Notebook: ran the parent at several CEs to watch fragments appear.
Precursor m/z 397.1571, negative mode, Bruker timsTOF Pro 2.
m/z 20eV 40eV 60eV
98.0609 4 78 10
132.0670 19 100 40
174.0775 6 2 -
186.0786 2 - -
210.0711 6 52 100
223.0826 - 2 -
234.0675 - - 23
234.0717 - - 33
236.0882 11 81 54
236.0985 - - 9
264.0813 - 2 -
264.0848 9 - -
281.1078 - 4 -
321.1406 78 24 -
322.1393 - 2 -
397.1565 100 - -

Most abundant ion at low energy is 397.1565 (C22H22FN2O4-); at high energy it is 210.0711 (C14H9FN-).
Adduct	[M-H]-
Formula	C22H23FN2O4
Smiles	COCC(C)(NC(=O)CCc1c(-c2ccc(F)cc2)[nH]c2ccccc12)C(=O)O
